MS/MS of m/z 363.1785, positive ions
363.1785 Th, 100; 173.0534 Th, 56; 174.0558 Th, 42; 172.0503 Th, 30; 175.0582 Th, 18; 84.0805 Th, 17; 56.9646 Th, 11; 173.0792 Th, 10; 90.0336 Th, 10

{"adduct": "[M+Na]+", "candidate_formulas": "C19H32OS2 (-0.5 ppm), C9H22F2N10O2 (-0.7 ppm), C19H24N4O2 (-1.9 ppm); 19 CHNOPSFCl formulas within 5 ppm", "formula": "C19H24N4O2", "rdbe": "10", "smiles": "O=C(NC1CCOC2(CCCCC2)C1)c1cccnc1-n1cccn1", "instrument": "Orbitrap ID-X", "collision_energy": "merged NCE 20/30/60"}
